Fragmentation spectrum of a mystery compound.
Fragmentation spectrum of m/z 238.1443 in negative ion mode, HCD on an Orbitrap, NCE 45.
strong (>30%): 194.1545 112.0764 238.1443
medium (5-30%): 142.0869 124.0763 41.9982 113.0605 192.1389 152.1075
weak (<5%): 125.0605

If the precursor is [M-H]-, then M = 238.1443 + 1.0073 = 239.1516 Da.
Candidate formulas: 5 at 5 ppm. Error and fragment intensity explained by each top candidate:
C8H22ClN5O +1.2 ppm, 0%
C7H22N5O2P +1.9 ppm, 46%
C13H21NO3 -2.4 ppm, 100%
C6H18FN7O2 +4.1 ppm, 45%
The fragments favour C13H21NO3 (-2.4 ppm; RDBE 4).
Peak-by-peak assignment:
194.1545 C12H20NO-, loss of carbon dioxide (CO2)
192.1389 C12H18NO-, loss of formic acid (or H2O + CO) (CH2O2)
142.0869 C7H12NO2-, loss of C6H8O
124.0763 C7H10NO-, loss of C6H10O2
113.0605 C6H9O2-, loss of C7H11NO
112.0764 C6H10NO-, loss of C7H10O2
41.9982 CNO-, loss of C12H20O2; cyanate
Compound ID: 4-cyclopentaneamidocyclohexane-1-carboxylic acid; molecular formula C13H21NO3; SMILES C(=O)(NC1CCC(C(=O)O)CC1)C1CCCC1
Record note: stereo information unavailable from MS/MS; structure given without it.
